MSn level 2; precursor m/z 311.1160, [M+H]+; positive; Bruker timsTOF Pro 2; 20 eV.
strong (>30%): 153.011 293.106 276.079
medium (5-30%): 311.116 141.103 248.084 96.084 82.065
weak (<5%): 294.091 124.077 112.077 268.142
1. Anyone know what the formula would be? C15H19ClN2O3
2. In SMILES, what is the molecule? Cc1ccc(Cl)cc1C(=O)N1CCCC(O)(CC(N)=O)C1
